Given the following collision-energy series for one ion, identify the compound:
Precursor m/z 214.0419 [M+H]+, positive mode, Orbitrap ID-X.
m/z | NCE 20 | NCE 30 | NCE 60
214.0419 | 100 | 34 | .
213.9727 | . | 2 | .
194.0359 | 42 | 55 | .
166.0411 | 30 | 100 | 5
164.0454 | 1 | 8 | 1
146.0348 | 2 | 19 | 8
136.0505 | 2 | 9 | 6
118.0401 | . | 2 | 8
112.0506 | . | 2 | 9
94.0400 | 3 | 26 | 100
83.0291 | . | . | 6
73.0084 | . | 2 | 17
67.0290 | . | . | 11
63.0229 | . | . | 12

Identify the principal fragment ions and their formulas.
194.0359 C8H5FN3O2+, 166.0411 C7H5FN3O+, 146.0348 C7H4N3O+
Empirical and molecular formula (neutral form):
C8H5F2N3O2
Predicted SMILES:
O=C(O)c1cnc2ccnn2c1C(F)F
What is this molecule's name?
7-(difluoromethyl)pyrazolo[1,5-a]pyrimidine-6-carboxylic acid
